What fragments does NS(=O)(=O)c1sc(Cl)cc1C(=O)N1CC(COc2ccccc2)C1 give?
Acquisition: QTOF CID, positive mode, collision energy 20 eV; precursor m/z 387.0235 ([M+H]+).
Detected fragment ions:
tall, > 30 %: 147.0810 [C10H11O+]; 223.9242 [C5H3ClNO3S2+]; 387.0235 [C15H16ClN2O4S2+]; 369.9973 [C15H13ClNO4S2+]
medium, 5–30 %: 164.1076 [C10H14NO+]; 91.0548 [C7H7+]; 145.0653 [C10H9O+]; 237.9400 [C6H5ClNO3S2+]
CCS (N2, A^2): 182.7
